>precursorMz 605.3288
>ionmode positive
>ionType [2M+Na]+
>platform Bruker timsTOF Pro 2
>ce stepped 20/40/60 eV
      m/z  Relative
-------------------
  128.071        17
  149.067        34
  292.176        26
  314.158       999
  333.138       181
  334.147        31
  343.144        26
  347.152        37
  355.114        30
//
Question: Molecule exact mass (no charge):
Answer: 291.1695
Question: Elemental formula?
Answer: C14H21N5O2
Question: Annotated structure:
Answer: CCn1nc(C)cc1C(=O)NCc1noc(C(C)(C)C)n1
Question: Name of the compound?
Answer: N-[(5-tert-butyl-1,2,4-oxadiazol-3-yl)methyl]-1-ethyl-3-methyl-1H-pyrazole-5-carboxamide
